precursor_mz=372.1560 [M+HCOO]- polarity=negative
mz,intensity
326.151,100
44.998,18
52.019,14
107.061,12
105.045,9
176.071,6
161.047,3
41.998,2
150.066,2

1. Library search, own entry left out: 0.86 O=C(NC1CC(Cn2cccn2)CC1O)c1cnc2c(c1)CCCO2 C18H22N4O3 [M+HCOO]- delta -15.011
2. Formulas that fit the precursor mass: C18H21N3O3 (-1.5 ppm), C13H30ClN3S2 (+2.5 ppm), C11H21N9OS (-3.6 ppm), C11H27ClN5O2P (-4.0 ppm); 18 CHNOPSFCl formulas within 5 ppm
3. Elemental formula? C18H21N3O3
4. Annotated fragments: 176.071 C10H10NO2-; 107.061 C6H7N2-; 105.045 C6H5N2-; 52.019 C3H2N-
5. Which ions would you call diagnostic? 41.998 = cyanate
6. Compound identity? N-(5,6-dimethoxy-2,3-dihydro-1H-inden-1-yl)-1,4,5,6-tetrahydrocyclopenta[c]pyrazole-3-carboxamide
7. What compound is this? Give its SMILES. COc1cc2c(cc1OC)C(NC(=O)c1n[nH]c3c1CCC3)CC2
8. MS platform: Orbitrap ID-X
9. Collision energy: stepped or merged NCE 15/20/60
